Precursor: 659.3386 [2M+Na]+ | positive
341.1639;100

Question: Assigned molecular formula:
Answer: C18H23FN2O2
Question: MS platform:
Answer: Bruker timsTOF Pro 2
Question: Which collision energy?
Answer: 20 eV
Question: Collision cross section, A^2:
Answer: 248.4
